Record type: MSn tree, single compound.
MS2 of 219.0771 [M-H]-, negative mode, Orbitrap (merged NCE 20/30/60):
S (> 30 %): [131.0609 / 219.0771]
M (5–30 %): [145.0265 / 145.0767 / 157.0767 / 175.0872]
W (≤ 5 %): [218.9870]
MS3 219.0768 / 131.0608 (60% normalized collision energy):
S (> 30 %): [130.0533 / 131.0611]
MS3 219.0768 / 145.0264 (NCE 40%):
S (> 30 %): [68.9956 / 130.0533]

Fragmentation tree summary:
C11H11N2O3-, minus C3H4O3 gives C8H7N2-
formula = C11H12N2O3
smiles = Cc1nc2cc(C(=O)O)ccc2n1CCO
